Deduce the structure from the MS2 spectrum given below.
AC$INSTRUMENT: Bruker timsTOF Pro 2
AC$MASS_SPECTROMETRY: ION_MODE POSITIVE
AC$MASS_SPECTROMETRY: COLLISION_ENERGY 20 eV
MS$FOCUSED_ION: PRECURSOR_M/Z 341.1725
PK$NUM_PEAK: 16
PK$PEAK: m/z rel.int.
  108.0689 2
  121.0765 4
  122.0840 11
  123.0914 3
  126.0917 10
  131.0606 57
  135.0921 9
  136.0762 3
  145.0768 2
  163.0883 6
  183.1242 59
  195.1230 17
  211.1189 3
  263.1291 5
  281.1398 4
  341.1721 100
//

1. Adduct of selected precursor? [M+H]+
2. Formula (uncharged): C17H20N6O2
3. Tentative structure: COC1CN(C(=O)Cn2ncc3ccccc32)CC1c1cn(C)nn1
